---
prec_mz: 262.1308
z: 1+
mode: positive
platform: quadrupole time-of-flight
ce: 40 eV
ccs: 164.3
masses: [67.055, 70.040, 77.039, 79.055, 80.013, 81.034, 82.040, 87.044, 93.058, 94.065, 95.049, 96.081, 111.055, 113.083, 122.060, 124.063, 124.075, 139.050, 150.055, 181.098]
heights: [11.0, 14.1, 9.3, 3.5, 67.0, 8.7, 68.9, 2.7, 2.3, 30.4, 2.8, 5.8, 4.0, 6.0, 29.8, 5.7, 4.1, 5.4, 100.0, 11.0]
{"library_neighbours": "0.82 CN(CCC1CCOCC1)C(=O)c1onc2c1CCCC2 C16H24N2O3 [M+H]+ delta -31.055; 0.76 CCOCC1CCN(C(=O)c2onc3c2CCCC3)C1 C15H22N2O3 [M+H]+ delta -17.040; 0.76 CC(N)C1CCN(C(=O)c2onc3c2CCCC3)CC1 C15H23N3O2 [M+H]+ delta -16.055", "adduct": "[M+H]+", "neutral_mass": "261.1226", "candidate_formulas": "C9H16FN5O3 (-0.7 ppm), C12H15N5O2 (+3.6 ppm), C6H17F2N5O4 (-5.1 ppm), C12H23NOS2 (+5.4 ppm), C11H19NO6 (+8.8 ppm); 12 CHNOPSFCl formulas within 10 ppm", "formula": "C12H15N5O2", "fragments": "181.098 C9H13N2O2+; 150.055 C8H8NO2+; 122.060 C7H8NO+; 113.083 C4H9N4+; 94.065 C6H8N+; 82.040 C3H4N3+; 80.013 C4H2NO+; 70.040 C2H4N3+", "rdbe": "8", "smiles": "CN(Cc1nnc[nH]1)C(=O)c1onc2c1CCCC2"}
